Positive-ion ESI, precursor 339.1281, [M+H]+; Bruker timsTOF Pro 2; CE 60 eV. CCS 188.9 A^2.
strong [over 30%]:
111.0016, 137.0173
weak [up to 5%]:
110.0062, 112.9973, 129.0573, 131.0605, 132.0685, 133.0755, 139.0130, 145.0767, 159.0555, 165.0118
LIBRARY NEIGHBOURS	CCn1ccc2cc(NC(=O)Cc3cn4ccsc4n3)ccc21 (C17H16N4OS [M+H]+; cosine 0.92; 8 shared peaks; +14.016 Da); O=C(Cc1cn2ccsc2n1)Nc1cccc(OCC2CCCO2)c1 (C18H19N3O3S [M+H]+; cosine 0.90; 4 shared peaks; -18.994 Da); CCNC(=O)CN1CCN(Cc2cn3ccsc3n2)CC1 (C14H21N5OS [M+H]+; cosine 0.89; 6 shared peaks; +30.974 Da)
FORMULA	C18H18N4OS
FRAGMENTS	145.0767 C9H9N2+, 137.0173 C6H5N2S+, 133.0755 C8H9N2+, 132.0685 C8H8N2+, 131.0605 C8H7N2+
GROUPS	amide, benzene ring, indole, imidazole, thiazole
NAME	2-{imidazo[2,1-b][1,3]thiazol-6-yl}-N-(1-propyl-1H-indol-5-yl)acetamide
SMILES	CCCn1ccc2cc(NC(=O)Cc3cn4ccsc4n3)ccc21
